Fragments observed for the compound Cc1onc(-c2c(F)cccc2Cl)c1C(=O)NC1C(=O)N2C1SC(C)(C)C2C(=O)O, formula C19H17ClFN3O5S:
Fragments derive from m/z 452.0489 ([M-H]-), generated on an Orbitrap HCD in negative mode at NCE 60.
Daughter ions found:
233.0118	35
191.0013	42
151.9905	8
83.0135	100
74.9907	6
65.9982	5
56.9801	4
41.9982	17
